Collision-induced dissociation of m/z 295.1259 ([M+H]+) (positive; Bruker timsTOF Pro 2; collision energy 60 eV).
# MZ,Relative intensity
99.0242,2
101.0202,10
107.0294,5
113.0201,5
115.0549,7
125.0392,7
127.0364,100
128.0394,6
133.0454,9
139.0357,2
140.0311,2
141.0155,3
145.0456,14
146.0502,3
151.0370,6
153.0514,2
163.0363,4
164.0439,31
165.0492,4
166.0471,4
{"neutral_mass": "294.1180", "precursor_ion": "C15H17F2N2O2+", "fragments": "164.0439 C10H6F2+, 145.0456 C7H7F2O+, 133.0454 C9H6F+, 127.0364 C7H5F2+, 125.0392 C7H6FO+", "formula": "C15H16F2N2O2", "rdbe": "8", "groups": "amide; nitrile; benzene ring; aryl fluoride", "smiles": "CC(C)(C#N)C(=O)NC1CCOC1c1ccc(F)c(F)c1"}
